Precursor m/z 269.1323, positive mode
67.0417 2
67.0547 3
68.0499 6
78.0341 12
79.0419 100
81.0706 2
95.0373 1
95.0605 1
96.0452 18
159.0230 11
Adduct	[M+H]+
Formula	C13H20N2O2S
Smiles	c1ccc(S(=O)(=O)NCCCC2CCCC2)cn1
Name	N-(3-cyclopentylpropyl)pyridine-3-sulfonamide
Instrument	Bruker timsTOF Pro 2
Collision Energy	60 eV
Ccs	171.9
